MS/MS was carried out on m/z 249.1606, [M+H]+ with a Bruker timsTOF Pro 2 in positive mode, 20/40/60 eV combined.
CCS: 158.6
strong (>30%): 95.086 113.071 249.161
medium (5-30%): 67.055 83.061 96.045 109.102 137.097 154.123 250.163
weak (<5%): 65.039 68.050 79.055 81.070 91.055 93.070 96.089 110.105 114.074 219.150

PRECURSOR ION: C14H21N2O2+
FORMULA: C14H20N2O2
SMILES: C1CC(c2noc(CC3CC4CCC3C4)n2)CO1
NAME: 5-({bicyclo[2.2.1]heptan-2-yl}methyl)-3-(oxolan-3-yl)-1,2,4-oxadiazole
